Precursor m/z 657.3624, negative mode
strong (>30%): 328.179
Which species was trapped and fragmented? [2M-H]-
Monoisotopic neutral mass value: 329.1852
Give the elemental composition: C17H23N5O2
What's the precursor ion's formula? C34H45N10O4-
Annotate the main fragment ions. 328.179 C17H22N5O2-
How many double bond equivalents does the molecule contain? 9
Instrument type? Bruker timsTOF Pro 2
Which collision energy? 20 eV
Collision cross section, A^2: 257.4
